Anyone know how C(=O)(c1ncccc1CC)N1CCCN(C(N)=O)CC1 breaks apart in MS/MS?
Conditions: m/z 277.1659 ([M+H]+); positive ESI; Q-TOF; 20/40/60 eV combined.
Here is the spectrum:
mass=77.0388, height=9
mass=78.0341, height=18
mass=79.0545, height=7
mass=106.0660, height=100
mass=133.0772, height=7
mass=134.0612, height=14
mass=163.0872, height=8
mass=177.1031, height=18
mass=191.1181, height=12
mass=234.1604, height=91
mass=260.1395, height=64
mass=277.1662, height=42
